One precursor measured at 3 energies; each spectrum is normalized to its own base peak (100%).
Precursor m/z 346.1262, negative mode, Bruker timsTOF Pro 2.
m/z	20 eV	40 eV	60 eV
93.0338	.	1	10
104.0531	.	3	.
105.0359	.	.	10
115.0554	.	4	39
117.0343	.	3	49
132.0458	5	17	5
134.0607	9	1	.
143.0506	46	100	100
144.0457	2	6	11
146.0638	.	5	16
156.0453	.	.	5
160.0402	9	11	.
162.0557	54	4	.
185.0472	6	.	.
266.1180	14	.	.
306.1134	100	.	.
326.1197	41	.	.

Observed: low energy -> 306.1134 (C19H16NO3-) base peak; high energy -> 143.0506 (C10H7O-) base peak.
Give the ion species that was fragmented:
[M-H]-
What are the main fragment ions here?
326.1197 C19H17FNO3-, 306.1134 C19H16NO3-, 266.1180 C17H16NO2-, 162.0557 C9H8NO2-, 160.0402 C9H6NO2-, 146.0638 C6H9FNO2-, 144.0457 C9H6NO-, 143.0506 C10H7O-
Which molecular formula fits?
C19H19F2NO3
Predicted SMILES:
O=C(NCc1cccc(CO)c1)C1Cc2ccccc2OC1C(F)F
